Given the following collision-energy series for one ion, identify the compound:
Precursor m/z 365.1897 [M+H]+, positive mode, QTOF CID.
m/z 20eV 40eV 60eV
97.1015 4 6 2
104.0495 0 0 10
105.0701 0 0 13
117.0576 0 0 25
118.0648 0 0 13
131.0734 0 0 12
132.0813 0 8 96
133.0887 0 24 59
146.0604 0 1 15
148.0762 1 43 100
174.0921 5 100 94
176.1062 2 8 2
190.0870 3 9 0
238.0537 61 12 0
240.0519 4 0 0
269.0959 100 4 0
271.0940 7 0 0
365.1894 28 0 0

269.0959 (C12H17N2O3S+) dominates at low energy and 148.0762 (C9H10NO+) at high energy.
Peak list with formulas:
269.0959 C12H17N2O3S+, 238.0537 C11H12NO3S+, 174.0921 C11H12NO+, 148.0762 C9H10NO+, 146.0604 C9H8NO+, 133.0887 C9H11N+, 132.0813 C9H10N+, 131.0734 C9H9N+
Elemental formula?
C19H28N2O3S
Identity:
1-acetyl-N-methyl-N-(4-methylcyclohexyl)-1,2,3,4-tetrahydroquinoline-6-sulfonamide
Connectivity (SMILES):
CC(=O)N1CCCc2cc(S(=O)(=O)N(C)C3CCC(C)CC3)ccc21
